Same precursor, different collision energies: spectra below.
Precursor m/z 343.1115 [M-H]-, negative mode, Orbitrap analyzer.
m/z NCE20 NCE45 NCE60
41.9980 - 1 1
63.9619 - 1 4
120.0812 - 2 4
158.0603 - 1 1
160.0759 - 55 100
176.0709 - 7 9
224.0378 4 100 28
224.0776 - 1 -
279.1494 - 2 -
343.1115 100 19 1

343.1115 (C18H19N2O3S-) rules the low-energy spectrum, and 160.0759 (C10H10NO-) rules the high-energy one.
{"fragments": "224.0378 C10H10NO3S-; 160.0759 C10H10NO-", "formula": "C18H20N2O3S", "smiles": "Cc1cccc(C)c1NS(=O)(=O)c1ccc(C2CNC(=O)C2)cc1"}
